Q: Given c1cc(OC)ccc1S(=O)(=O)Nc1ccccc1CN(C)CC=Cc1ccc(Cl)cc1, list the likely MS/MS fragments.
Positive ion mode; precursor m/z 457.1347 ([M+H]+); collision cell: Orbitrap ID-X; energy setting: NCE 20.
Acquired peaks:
151.031	100	C9H8Cl+
212.107	10
276.069	3	C14H14NO3S+
305.096	3
457.135	10	C24H26ClN2O3S+
